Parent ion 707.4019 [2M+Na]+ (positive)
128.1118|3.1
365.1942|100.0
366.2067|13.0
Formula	C19H26N4O2
Fragments	365.1942 C19H26N4NaO2+
Instrument	Bruker timsTOF Pro 2
Collision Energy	20/40/60 eV combined
